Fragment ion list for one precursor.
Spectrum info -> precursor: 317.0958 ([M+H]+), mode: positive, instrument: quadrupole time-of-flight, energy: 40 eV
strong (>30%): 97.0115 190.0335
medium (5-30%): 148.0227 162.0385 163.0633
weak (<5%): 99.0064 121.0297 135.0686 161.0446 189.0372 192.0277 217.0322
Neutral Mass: 316.0882
Fragments: 217.0322 C12H9O2S+, 163.0633 C9H9NO2+, 97.0115 C5H5S+
Formula: C16H16N2O3S
Smiles: O=C1CN(C(=O)c2cccc(OCc3cccs3)c2)CCN1
